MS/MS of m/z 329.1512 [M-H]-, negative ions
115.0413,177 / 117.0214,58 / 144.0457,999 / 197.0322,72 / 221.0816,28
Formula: C18H22N2O4
Fragments: 144.0457 C9H6NO-, 115.0413 C5H7O3-
Name: (3S)-5-methyl-3-({[3-(1,3-oxazol-5-yl)phenyl]formamido}methyl)hexanoic acid
Smiles: CC(C)CC(CNC(=O)c1cccc(-c2cnco2)c1)CC(=O)O
Instrument: Bruker timsTOF Pro 2
Collision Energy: 60 eV
Ccs: 184.5
